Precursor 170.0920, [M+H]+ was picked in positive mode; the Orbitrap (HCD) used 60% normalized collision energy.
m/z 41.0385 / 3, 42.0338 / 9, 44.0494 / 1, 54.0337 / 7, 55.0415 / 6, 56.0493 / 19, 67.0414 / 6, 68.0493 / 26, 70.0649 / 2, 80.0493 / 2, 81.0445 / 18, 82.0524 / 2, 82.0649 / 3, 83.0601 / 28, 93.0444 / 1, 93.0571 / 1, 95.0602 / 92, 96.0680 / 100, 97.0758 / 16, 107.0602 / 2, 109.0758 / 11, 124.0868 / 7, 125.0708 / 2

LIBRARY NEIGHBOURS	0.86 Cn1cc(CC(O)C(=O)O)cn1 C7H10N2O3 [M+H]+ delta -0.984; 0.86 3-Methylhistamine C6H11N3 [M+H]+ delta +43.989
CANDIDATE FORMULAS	C7H11N3O2 (-2.4 ppm)
FORMULA	C7H11N3O2
PRECURSOR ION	C7H12N3O2+
FRAGMENTS	96.0680 C5H8N2+; 95.0602 C5H7N2+; 83.0601 C4H7N2+; 81.0445 C4H5N2+; 56.0493 C3H6N+
RDBE	4
